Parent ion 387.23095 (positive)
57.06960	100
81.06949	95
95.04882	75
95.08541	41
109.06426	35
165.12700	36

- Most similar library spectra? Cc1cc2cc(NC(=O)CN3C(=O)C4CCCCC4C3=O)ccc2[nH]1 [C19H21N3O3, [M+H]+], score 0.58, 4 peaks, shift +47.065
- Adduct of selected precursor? [M+H]+
- Determine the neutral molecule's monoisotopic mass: 386.2239
- Formula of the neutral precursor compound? C19H34N2O4S
- Which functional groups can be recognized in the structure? amide; alcohol; morpholine
- Inferred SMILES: CC(C)(C)CCC1(O)CC(C(=O)N2CCOC3(CCS(=N)(=O)CC3)C2)C1
- MS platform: Orbitrap ID-X
- CE: NCE 60%
